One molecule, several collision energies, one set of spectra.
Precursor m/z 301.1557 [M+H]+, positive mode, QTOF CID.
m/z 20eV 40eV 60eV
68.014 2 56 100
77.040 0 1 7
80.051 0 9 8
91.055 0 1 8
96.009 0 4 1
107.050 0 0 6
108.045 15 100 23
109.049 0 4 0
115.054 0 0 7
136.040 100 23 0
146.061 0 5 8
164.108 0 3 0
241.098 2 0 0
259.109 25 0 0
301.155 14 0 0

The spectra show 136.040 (C7H6NO2+) as the strongest signal at low energy, with 68.014 (C3H2NO+) taking its place at high energy.
Q: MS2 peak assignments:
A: 259.109 C14H15N2O3+; 136.040 C7H6NO2+; 108.045 C6H6NO+; 68.014 C3H2NO+
Q: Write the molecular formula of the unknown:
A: C17H20N2O3
Q: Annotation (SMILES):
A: Cc1cc(O)c(C(C)C)cc1NC(=O)c1conc1C1CC1
